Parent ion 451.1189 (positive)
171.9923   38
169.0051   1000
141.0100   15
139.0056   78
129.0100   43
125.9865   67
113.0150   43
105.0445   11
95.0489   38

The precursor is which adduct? [M+H]+
Give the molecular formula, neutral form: C22H24Cl2N2O4
Precursor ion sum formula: C22H25Cl2N2O4+
Degree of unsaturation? 11
Can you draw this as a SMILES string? COc1ccc(Cl)cc1C(=O)N1CC(C)N(C(=O)c2cc(Cl)ccc2OC)CC1C
Instrument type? Orbitrap ID-X
CE: NCE 60
